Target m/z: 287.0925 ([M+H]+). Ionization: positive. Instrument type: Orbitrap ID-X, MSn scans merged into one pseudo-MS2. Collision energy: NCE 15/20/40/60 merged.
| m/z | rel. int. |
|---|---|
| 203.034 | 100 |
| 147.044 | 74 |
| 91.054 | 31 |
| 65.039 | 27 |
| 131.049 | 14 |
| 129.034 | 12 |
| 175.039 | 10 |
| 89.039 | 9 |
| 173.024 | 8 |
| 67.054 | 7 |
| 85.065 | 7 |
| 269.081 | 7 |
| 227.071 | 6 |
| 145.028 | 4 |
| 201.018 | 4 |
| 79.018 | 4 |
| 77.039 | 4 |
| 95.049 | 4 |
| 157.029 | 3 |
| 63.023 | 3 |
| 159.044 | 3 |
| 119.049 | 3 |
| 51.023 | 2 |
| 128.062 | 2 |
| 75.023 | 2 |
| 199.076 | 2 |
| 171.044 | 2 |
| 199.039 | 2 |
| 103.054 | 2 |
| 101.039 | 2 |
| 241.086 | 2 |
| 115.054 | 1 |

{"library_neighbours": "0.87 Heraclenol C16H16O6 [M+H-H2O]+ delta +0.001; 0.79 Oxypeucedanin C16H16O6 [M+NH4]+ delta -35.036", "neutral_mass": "286.0841", "formula": "C16H14O5", "fragments": "203.034 C11H7O4+, 175.039 C10H7O3+, 173.024 C10H5O3+, 67.054 C5H7+, 65.039 C5H5+", "np_class": "Shikimates and Phenylpropanoids / Coumarins", "groups": "benzene ring; furan; epoxide", "smiles": "CC1(C)OC1COc1c2occc2cc2ccc(=O)oc12", "name": "Heraclenin", "main_family": "Apiaceae"}
